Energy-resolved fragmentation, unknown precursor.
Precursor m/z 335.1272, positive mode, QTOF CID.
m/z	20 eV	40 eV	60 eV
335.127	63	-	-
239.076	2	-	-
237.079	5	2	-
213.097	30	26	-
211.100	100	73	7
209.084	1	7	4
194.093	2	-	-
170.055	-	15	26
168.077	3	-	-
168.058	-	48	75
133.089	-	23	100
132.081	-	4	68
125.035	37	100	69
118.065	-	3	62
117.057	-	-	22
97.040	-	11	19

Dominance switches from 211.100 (C11H16ClN2+) to 133.089 (C9H11N+) across the collision energy range.
Which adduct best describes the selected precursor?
[M+H]+
What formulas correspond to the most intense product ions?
211.100 C11H16ClN2+, 168.058 C9H11ClN+, 133.089 C9H11N+, 132.081 C9H10N+, 125.035 C5H5N2O2+, 118.065 C8H8N+, 117.057 C8H7N+, 97.040 C4H5N2O+
Elemental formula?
C16H19ClN4O2
Write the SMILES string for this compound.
c1[nH]c(=O)n(C)c1C(=O)N1CCN(c2cccc(Cl)c2C)CC1
